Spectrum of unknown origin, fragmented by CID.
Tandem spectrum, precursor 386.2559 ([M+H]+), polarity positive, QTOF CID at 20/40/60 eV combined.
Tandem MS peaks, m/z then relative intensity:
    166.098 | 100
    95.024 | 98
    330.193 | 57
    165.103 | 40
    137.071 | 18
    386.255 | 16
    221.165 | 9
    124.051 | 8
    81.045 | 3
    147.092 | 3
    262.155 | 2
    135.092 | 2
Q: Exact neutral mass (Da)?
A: 385.2478
Q: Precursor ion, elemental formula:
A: C21H32N5O2+
Q: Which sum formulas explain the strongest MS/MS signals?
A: 330.193 C17H24N5O2+, 166.098 C8H12N3O+, 95.024 C4H3N2O+
Q: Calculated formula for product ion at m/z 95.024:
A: C4H3N2O+
Q: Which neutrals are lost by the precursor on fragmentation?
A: C4H8 (butene) to 330.193
Q: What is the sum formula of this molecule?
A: C21H31N5O2
Q: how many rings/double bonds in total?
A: 9
Q: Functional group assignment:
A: amide, pyrazole
Q: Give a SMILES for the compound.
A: CCCn1nccc1C(=O)N1CC2(CCOCC2)C1c1cnn(C(C)(C)C)c1
Q: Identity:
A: 1-(1-tert-butyl-1H-pyrazol-4-yl)-2-(1-propyl-1H-pyrazole-5-carbonyl)-7-oxa-2-azaspiro[3.5]nonane
